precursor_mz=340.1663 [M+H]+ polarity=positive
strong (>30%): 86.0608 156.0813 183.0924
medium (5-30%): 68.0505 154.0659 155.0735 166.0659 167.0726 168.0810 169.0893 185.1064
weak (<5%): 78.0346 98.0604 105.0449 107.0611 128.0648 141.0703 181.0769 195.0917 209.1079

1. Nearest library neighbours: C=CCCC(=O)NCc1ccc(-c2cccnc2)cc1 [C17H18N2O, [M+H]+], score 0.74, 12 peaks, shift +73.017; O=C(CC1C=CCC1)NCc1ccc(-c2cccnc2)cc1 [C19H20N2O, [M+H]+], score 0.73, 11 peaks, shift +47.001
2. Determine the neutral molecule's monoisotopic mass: 339.1583
3. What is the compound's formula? C19H21N3O3
4. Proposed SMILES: CC(=O)N1CC(O)CC1C(=O)NCc1ccnc(-c2ccccc2)c1
5. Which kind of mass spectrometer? Bruker timsTOF Pro 2
6. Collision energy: 60 eV
7. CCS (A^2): 181.7
